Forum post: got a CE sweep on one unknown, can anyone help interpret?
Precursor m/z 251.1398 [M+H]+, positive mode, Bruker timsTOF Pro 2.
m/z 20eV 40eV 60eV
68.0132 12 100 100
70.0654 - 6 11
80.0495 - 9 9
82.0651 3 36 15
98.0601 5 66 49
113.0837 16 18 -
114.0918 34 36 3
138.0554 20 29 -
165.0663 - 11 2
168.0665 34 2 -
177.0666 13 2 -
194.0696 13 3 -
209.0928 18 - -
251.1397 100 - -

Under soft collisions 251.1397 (C13H19N2O3+) leads; under hard collisions 68.0132 (C3H2NO+) leads.
{"fragments": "209.0928 C10H13N2O3+, 194.0696 C9H10N2O3+, 177.0666 C9H9N2O2+, 165.0663 C8H9N2O2+, 138.0554 C7H8NO2+, 98.0601 C5H8NO+, 82.0651 C5H8N+, 70.0654 C4H8N+", "formula": "C13H18N2O3", "smiles": "CCN(C)CC(=O)Nc1ccc2c(c1)OCCO2"}
